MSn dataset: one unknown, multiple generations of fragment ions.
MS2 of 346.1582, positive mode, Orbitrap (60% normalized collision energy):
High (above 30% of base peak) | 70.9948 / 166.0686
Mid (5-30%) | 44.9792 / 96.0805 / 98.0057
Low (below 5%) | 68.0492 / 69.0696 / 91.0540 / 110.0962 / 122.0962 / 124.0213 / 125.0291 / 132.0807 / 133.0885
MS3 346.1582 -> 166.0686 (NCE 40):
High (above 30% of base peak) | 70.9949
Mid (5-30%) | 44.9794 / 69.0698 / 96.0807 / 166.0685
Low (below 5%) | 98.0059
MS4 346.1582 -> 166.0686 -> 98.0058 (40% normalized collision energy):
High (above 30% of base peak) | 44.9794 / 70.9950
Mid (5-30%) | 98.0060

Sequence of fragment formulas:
C18H24N3O2S+ -(C9H12N2O2)-> C9H12NS+ -(C5H8)-> C4H4NS+
1. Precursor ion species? [M+H]+
2. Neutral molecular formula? C18H23N3O2S
3. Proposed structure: O=C1NC(C2CC2)(C2CC2)C(=O)N1Cc1csc(C2CCCC2)n1
